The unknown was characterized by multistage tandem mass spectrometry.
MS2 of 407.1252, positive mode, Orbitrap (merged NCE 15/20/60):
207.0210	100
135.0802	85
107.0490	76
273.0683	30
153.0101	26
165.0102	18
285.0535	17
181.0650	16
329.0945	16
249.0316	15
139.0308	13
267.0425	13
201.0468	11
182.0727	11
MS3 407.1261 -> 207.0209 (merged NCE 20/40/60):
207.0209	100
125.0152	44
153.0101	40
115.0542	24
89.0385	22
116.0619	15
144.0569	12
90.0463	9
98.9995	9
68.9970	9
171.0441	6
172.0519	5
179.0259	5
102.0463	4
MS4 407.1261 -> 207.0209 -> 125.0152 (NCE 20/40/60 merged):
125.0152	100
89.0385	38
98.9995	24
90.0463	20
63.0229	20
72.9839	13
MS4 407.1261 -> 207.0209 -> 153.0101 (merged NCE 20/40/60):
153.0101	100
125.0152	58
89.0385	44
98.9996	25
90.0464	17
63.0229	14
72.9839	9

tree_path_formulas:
C21H24ClO6+ -(C10H16O4)-> C11H8ClO2+ -(C4H2O2)-> C7H6Cl+
C21H24ClO6+ -(C10H16O4)-> C11H8ClO2+ -(C3H2O)-> C8H6ClO+
ADDUCT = [M+H-H2O]+
FORMULA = C21H25ClO7
SMILES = CCOc1ccc(Cc2cc(C3(O)OC(CO)C(O)C(O)C3O)ccc2Cl)cc1
NAME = Dapagliflozin impurity
